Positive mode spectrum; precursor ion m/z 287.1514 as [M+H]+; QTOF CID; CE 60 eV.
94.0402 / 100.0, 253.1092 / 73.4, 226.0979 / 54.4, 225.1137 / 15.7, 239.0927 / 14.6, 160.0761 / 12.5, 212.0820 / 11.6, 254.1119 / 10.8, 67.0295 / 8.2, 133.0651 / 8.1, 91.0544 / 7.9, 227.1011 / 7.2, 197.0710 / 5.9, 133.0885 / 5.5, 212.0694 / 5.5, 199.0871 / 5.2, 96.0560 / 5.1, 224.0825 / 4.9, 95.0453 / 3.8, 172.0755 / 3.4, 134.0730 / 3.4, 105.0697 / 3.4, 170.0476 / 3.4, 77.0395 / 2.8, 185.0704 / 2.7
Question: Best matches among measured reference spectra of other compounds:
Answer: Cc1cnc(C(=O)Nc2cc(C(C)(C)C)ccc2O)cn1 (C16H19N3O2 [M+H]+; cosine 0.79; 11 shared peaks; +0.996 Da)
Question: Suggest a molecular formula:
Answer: C15H18N4O2
Question: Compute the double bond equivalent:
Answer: 9
Question: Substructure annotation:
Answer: amide; phenol; benzene ring
Question: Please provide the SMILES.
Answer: CC(C)(C)c1ccc(O)c(NC(=O)c2nccnc2N)c1
